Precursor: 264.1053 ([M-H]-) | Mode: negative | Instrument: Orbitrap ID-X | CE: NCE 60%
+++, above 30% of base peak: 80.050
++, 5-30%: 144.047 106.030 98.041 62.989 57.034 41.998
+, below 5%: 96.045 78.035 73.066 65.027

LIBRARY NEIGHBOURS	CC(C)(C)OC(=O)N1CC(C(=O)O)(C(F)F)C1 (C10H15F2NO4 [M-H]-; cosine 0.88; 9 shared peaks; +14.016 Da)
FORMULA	C11H17F2NO4
PRECURSOR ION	C11H16F2NO4-
FRAGMENTS	144.047 C6H7FNO2-; 80.050 C5H6N-; 41.998 CNO-
DIAGNOSTIC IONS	41.998 = cyanate
SMILES	CC(C)(C)OC(=O)N1CCC(F)(F)C(C(=O)O)C1
